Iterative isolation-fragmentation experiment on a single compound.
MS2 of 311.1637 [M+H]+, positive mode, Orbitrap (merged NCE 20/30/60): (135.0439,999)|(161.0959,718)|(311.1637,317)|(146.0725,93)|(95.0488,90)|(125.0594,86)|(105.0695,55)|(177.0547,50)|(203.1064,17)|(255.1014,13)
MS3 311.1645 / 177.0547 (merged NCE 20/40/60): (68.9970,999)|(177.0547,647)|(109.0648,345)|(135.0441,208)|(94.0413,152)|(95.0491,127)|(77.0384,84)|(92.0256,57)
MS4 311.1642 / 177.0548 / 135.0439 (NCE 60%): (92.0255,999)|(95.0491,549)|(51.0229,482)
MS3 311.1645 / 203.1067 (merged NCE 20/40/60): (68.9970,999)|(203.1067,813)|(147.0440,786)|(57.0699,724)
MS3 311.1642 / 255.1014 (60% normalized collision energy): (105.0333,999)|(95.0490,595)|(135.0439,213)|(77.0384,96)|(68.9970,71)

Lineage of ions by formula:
C20H23O3+, minus C10H14 gives C10H9O3+, minus C2H2O gives C8H7O2+
C20H23O3+, minus C7H8O gives C13H15O2+
C20H23O3+, minus C4H8 gives C16H15O3+
Give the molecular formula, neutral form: C20H22O3. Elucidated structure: c1(C(C)(C)C)ccc(C(=O)CC(=O)c2ccc(OC)cc2)cc1. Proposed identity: Avobenzone.
